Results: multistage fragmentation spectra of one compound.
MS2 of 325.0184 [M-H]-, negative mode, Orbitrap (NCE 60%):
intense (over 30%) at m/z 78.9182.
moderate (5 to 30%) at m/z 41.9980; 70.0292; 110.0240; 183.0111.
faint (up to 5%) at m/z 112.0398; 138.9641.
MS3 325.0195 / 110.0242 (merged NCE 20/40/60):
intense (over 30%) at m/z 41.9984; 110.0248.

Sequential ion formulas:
C13H14BrN2O3-, minus C8H10BrNO gives C5H4NO2-
FORMULA: C13H15BrN2O3
SMILES: COc1cc(Br)cc(CNC(=O)C2CC2C(N)=O)c1
NAME: rac-(1R,2S)-N1-[(3-bromo-5-methoxyphenyl)methyl]cyclopropane-1,2-dicarboxamide
